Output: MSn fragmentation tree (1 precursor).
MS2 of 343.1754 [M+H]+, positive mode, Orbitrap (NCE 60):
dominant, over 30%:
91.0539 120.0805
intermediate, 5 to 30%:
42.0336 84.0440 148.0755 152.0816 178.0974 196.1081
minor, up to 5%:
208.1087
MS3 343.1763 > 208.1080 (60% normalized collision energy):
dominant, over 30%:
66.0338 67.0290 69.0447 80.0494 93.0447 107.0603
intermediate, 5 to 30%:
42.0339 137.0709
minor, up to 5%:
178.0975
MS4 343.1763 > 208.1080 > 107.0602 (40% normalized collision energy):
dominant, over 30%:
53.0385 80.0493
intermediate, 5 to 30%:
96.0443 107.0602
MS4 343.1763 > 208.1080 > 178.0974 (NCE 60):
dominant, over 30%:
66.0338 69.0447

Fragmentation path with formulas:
C18H23N4O3+ -(C8H9NO)-> C10H14N3O2+ -(C4H7NO2)-> C6H7N2+
C18H23N4O3+ -(C8H9NO)-> C10H14N3O2+ -(CH2O)-> C9H12N3O+
{"formula": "C18H22N4O3", "class": "Benzenoids > Benzene and substituted derivatives > Anilides", "name": "N-METHYL-2-[4-METHYL-2-(MORPHOLIN-4-YL)-6-OXO-1,6-DIHYDROPYRIMIDIN-1-YL]-N-PHENYLACETAMIDE", "smiles": "Cc1cc(=O)n(CC(=O)N(C)c2ccccc2)c(N2CCOCC2)n1"}
